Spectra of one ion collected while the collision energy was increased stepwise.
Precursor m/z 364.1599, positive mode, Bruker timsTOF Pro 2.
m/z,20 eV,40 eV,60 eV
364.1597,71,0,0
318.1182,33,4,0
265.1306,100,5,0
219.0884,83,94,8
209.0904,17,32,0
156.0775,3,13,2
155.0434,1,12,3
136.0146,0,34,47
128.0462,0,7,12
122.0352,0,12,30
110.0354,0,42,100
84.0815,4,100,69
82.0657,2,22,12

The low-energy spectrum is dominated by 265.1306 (C12H17N4O3+), the high-energy spectrum by 110.0354 (C4H4N3O+).
{"adduct": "[M+H]+", "fragments": "318.1182 C12H15F3N5O2+, 265.1306 C12H17N4O3+, 209.0904 C8H12F3N2O+, 155.0434 C4H6F3N2O+, 136.0146 C5H2N3O2+, 122.0352 C5H4N3O+, 110.0354 C4H4N3O+, 84.0815 C5H10N+", "formula": "C14H20F3N5O3", "smiles": "CCOC(=O)c1c[nH]n(C2CCN(C(=O)NCC(F)(F)F)CC2)c1=N"}
